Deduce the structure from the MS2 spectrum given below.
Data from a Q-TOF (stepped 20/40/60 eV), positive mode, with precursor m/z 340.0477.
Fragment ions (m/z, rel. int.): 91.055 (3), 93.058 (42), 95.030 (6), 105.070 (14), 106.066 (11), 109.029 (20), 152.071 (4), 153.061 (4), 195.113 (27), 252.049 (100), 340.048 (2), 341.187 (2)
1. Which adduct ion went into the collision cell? [M+H]+
2. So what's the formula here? C15H14FNO3S2
3. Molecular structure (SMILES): CSCC(=O)Nc1ccc(S(=O)(=O)c2ccc(F)cc2)cc1
